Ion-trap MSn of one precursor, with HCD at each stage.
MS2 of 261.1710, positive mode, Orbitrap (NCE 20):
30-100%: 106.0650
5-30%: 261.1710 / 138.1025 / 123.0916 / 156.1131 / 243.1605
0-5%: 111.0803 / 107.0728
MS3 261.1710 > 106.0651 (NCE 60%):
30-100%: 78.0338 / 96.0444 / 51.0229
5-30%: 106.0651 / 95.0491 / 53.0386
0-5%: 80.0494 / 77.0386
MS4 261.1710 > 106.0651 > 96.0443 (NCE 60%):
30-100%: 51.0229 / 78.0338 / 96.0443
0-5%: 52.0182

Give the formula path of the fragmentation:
C14H21N4O+ -(C7H13N3O)-> C7H8N+
1. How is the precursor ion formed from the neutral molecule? [M+H]+
2. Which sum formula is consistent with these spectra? C14H20N4O
3. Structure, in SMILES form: c1(C(C)n2cc(CC(O)C(C)C)nn2)ccccn1
